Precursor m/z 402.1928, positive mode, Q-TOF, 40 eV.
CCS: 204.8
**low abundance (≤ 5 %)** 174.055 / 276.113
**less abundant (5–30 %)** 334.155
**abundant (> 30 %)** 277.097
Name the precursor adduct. [M+H]+. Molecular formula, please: C23H23N5O2. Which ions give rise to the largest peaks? 334.155 C20H20N3O2+, 277.097 C17H13N2O2+, 276.113 C17H14N3O+. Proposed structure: COc1ccc(-c2nn(-c3ccccc3)cc2C(=O)NCCCn2ccnc2)cc1.
